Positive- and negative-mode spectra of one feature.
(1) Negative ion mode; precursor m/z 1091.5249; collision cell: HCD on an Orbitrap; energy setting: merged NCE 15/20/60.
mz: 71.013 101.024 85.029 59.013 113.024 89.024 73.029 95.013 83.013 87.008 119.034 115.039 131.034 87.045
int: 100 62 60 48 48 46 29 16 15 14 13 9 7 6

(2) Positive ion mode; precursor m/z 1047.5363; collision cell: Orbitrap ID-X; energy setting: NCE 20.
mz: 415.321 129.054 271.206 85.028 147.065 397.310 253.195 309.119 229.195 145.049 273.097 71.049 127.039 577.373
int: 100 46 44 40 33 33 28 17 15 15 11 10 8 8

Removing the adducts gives 1046.5267 from 1091.5249 as [M+HCOO]-, 1046.5290 from 1047.5363 as [M+H]+.
1. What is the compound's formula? C51H82O22
2. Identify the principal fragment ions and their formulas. from the [M+HCOO]- precursor, 113.024 C5H5O3-, 101.024 C4H5O3-, 85.029 C4H5O2-, 71.013 C3H3O2-, 59.013 C2H3O2-
3. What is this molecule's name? Pseudoprotogracillin
4. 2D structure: C1(O)C(O)C(C)OC(OC2C(OC3CCC4(C)C(=CCC5C4CCC4(C)C5CC5OC(CCC(C)COC6OC(CO)C(O)C(O)C6O)=C(C)C54)C3)OC(CO)C(O)C2OC2OC(CO)C(O)C(O)C2O)C1O
